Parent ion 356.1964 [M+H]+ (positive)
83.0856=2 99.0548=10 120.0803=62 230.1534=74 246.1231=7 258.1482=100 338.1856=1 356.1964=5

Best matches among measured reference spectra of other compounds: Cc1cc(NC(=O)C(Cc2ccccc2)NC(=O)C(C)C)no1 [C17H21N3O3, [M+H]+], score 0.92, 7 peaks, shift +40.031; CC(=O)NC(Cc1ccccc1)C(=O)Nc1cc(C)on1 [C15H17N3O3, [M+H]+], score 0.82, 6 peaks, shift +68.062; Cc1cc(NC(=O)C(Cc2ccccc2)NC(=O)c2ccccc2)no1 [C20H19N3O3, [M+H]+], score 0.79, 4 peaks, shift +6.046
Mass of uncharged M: 355.1896
Formulas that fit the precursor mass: C10H23F2N9O3 (-0.2 ppm), C20H25N3O3 (-1.3 ppm), C15H25F4N3O2 (+2.3 ppm), C13H31ClN5O2P (-3.6 ppm); 21 CHNOPSFCl formulas within 5 ppm
Molecular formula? C20H25N3O3
Key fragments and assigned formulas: 258.1482 C16H20NO2+, 246.1231 C13H16N3O2+, 230.1534 C15H20NO+, 120.0803 C8H10N+, 99.0548 C4H7N2O+
Substructure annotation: amide, benzene ring
Structure, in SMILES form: Cc1cc(NC(=O)C(Cc2ccccc2)NC(=O)C2CCCCC2)no1
Instrument: Orbitrap ID-X
CE: NCE 15%
